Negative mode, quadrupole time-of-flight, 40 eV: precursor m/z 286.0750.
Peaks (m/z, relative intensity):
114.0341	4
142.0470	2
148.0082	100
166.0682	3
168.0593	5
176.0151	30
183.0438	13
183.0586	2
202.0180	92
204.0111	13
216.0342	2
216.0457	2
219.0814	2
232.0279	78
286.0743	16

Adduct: [M-H]-
Formula: C15H14ClN3O
Smiles: O=C(c1c[nH]nc1-c1cccc(Cl)c1)N1CC2(CC2)C1
Name: 5-[3-(3-chlorophenyl)-1H-pyrazole-4-carbonyl]-5-azaspiro[2.3]hexane
